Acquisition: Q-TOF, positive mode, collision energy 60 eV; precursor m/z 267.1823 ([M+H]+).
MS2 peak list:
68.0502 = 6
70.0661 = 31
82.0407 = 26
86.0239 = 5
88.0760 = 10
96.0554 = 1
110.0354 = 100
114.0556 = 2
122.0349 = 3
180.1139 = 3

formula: C13H22N4O2
name: 3-hydroxy-N-[1-(3-methylbutyl)-1H-pyrazol-3-yl]pyrrolidine-1-carboxamide
smiles: CC(C)CCn1ccc(NC(=O)N2CCC(O)C2)n1
